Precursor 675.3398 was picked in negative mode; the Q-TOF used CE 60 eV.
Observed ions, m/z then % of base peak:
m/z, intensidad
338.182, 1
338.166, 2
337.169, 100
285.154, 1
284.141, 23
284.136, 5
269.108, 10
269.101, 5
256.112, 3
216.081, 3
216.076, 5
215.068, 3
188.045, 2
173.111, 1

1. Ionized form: [2M-H]-
2. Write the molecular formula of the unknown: C19H22N4O2
3. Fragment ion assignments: 337.169 C19H21N4O2-, 284.141 C16H18N3O2-, 216.076 C11H10N3O2-
4. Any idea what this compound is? N-(2-cyanoethyl)-1-cyclopentyl-N-cyclopropyl-2-oxo-2,3-dihydro-1H-1,3-benzodiazole-5-carboxamide
5. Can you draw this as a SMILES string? N#CCCN(C(=O)c1ccc2c(c1)[nH]c(=O)n2C1CCCC1)C1CC1
